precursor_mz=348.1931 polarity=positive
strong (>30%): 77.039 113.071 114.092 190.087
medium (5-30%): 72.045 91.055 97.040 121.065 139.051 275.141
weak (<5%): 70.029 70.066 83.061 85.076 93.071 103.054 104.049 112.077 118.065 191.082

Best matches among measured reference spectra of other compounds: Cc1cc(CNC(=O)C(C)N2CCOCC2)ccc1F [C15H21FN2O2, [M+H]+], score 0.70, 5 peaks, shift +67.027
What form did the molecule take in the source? [M+H]+
Composition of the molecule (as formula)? C18H25N3O4
Assigned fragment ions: 275.141 C15H19N2O3+; 190.087 C11H12NO2+; 121.065 C8H9O+; 114.092 C6H12NO+; 113.071 C5H9N2O+; 97.040 C4H5N2O+; 77.039 C6H5+; 72.045 C3H6NO+
Predicted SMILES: CCNC(=O)CCCC(=O)N1CCN(C(=O)Oc2ccccc2)CC1
MS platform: Bruker timsTOF Pro 2
Collision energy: 60 eV
